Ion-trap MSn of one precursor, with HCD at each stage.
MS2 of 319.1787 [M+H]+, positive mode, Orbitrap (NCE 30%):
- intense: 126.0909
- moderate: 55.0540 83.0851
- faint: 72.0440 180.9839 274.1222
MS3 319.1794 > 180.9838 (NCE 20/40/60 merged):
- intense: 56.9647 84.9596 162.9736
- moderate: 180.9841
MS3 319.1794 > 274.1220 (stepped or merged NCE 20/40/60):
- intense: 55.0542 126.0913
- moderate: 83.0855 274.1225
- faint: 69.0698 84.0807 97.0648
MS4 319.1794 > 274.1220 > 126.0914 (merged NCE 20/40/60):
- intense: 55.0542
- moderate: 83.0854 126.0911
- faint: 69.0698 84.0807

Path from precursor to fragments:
C13H27N4O3S+ -(C2H7N)-> C11H20N3O3S+ -(C4H8N2O2S)-> C7H12NO+
Question: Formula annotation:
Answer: C13H26N4O3S
Question: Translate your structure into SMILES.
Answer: CC1CCN(C(=O)N2CCN(S(=O)(=O)N(C)C)CC2)CC1
